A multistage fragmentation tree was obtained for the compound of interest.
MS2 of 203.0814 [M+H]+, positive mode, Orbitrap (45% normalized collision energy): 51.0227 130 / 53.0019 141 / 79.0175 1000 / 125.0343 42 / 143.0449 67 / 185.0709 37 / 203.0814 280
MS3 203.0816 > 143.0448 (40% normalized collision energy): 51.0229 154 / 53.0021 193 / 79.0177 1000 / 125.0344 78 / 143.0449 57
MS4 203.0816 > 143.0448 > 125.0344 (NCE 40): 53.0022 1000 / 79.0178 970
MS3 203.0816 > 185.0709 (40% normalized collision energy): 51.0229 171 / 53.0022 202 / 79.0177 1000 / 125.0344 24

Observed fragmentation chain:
C11H11N2O2+ -(H2O)-> C11H9N2O+
formula	C11H10N2O2
smiles	O=C(O)c1cc(Cc2ccccc2)[nH]n1
